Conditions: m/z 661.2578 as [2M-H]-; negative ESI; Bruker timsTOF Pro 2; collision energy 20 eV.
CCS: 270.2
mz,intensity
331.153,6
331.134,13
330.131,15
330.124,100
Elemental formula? C17H18FN3O3. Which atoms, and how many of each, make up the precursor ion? C34H35F2N6O6-.
